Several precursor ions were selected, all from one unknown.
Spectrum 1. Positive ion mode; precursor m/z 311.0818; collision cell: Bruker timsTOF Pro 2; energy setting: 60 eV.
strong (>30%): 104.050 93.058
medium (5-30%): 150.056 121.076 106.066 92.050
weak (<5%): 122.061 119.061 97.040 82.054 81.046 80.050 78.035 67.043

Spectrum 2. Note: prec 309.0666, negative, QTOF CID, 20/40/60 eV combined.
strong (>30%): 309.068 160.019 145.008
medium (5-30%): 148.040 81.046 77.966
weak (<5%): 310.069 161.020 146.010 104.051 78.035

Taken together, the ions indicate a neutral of 310.0745 from 311.0818 as [M+H]+, 310.0739 from 309.0666 as [M-H]-.
1. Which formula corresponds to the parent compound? C12H14N4O4S
2. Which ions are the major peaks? from the [M+H]+ precursor, 150.056 C8H8NO2+; 106.066 C7H8N+; 104.050 C7H6N+; 93.058 C6H7N+; 92.050 C6H6N+
3. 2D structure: Cn1nccc1S(=O)(=O)NC(Cc1ccncc1)C(=O)O
